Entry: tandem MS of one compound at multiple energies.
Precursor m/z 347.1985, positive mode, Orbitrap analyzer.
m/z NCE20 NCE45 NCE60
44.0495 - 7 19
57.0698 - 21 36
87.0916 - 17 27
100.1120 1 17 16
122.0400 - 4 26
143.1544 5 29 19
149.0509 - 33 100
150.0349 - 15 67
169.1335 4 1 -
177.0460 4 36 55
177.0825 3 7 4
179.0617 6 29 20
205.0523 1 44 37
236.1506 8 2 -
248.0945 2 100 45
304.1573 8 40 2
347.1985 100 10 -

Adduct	[M+H]+
Fragments	304.1573 C15H19FN5O+; 248.0945 C11H11FN5O+; 205.0523 C9H6FN4O+; 143.1544 C8H19N2+; 100.1120 C6H14N+; 87.0916 C4H11N2+; 57.0698 C4H9+; 44.0495 C2H6N+
Formula	C17H23FN6O
Smiles	CC(C)CN1CCN(C(=O)c2n[nH]nc2Nc2ccccc2F)CC1
